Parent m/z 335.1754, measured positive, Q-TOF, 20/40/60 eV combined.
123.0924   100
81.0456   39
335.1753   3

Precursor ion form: [M+H]+
Which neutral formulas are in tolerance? C16H23ClN6 (+2.5 ppm), C14H19FN8O (+4.6 ppm), C16H28FO4P (-8.4 ppm), C9H19F5N8 (+8.5 ppm); 38 CHNOPSFCl formulas within 10 ppm
Formula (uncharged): C16H23ClN6
Product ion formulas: 123.0924 C7H11N2+; 81.0456 C4H5N2+
Can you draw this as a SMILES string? n1(CCC)cc(CN2CCCN(c3ncc(Cl)cn3)CC2)cn1
